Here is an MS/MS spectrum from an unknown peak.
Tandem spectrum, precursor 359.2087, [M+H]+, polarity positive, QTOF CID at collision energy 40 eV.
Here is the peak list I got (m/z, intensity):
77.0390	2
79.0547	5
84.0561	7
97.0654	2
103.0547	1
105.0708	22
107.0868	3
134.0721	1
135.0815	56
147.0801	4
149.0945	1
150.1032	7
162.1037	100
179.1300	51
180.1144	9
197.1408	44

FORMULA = C19H26N4O3
RDBE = 9
SMILES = COc1ccc(C)cc1CC(=O)NCC1CC(c2nncn2C)CC1O
